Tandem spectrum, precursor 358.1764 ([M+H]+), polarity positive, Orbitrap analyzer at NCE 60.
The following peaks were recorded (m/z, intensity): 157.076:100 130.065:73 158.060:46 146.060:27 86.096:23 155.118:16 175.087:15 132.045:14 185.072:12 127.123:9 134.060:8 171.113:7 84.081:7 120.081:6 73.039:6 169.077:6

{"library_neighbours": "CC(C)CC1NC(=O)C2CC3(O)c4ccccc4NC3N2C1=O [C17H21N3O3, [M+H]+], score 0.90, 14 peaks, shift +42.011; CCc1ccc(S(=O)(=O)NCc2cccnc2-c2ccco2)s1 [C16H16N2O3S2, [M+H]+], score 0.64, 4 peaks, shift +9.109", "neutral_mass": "357.1689", "formula": "C19H23N3O4", "diagnostic_ions": "86.096 = leucine/isoleucine immonium", "name": "Protubonine A", "smiles": "CC(=O)N1c2ccccc2C2(O)CC3C(=O)NC(CC(C)C)C(=O)N3C12"}
